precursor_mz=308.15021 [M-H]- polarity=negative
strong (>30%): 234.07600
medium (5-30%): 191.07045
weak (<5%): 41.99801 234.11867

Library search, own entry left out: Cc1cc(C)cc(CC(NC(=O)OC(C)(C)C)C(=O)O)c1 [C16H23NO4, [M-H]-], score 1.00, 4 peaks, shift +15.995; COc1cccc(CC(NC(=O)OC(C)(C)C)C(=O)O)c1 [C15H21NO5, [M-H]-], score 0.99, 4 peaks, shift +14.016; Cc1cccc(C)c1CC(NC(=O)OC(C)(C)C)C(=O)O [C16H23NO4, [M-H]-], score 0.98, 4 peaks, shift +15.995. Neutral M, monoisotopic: 309.1576. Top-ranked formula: C16H23NO5. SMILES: CCOc1ccc(CC(NC(=O)OC(C)(C)C)C(=O)O)cc1. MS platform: Orbitrap ID-X. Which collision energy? NCE 15.
